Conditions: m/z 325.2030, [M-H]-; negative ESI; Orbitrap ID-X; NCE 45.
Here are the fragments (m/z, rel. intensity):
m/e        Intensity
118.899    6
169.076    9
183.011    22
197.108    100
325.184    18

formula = C19H26N4O
fragments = 197.108 C13H13N2-; 169.076 C11H9N2-
